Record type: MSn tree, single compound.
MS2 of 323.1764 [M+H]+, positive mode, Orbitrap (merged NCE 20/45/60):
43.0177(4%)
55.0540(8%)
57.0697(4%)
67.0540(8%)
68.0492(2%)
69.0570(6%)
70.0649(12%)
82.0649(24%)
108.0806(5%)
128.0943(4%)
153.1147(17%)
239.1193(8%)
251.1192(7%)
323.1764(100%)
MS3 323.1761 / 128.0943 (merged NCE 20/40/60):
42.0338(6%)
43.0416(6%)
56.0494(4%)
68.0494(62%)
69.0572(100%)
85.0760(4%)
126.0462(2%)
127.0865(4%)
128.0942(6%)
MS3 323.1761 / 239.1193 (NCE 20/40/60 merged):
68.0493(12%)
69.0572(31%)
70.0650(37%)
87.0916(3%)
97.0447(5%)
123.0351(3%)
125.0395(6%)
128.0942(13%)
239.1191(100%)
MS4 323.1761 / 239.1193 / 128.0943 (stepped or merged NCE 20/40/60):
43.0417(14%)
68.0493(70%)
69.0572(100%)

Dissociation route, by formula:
C17H24FN2O3+, minus C11H12FO2 gives C6H12N2O+
C17H24FN2O3+, minus C5H8O gives C12H16FN2O2+, minus C6H4FO gives C6H12N2O+
1. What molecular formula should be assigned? C17H23FN2O3
2. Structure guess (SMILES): O=C(COc1ccc(F)cc1)NC1CCN(C2CCOCC2)C1
